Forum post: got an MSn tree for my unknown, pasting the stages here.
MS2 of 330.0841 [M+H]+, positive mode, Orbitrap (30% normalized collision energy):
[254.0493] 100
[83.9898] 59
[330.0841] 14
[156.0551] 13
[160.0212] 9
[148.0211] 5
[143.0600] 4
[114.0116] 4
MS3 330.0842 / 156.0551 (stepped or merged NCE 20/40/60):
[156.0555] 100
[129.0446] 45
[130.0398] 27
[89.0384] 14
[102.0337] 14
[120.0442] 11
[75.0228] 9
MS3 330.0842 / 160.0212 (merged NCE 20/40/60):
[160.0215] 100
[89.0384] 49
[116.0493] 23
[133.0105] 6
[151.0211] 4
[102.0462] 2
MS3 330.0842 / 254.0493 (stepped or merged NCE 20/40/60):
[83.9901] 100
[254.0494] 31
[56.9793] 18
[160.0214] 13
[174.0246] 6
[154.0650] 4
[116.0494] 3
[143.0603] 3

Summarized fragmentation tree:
C15H16N5S2+, minus C3H8S gives C12H8N5S+
Q: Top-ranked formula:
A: C15H15N5S2
Q: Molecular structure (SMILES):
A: CCCSCc1nnc2sc(-c3cc4ccccc4[nH]3)nn12
